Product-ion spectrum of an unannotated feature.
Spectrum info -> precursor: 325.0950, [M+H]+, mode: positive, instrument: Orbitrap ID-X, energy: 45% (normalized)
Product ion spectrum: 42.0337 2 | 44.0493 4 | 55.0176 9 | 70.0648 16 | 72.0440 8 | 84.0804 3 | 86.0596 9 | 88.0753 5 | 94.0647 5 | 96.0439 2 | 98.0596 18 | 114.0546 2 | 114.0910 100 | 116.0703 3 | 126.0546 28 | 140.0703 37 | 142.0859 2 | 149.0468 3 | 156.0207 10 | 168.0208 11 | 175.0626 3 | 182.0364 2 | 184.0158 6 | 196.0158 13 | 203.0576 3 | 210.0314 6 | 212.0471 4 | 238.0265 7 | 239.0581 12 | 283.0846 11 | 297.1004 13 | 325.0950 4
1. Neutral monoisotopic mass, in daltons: 324.0877
2. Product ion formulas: 140.0703 C7H10NO2+; 126.0546 C6H8NO2+; 114.0910 C6H12NO+
3. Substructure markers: 70.0648 = pyrrolinium (proline/pyrrolidine immonium)
4. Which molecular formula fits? C15H17ClN2O4
5. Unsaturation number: 8
6. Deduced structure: COc1ccc(N2C(=O)CC(N3CCOCC3)C2=O)cc1Cl
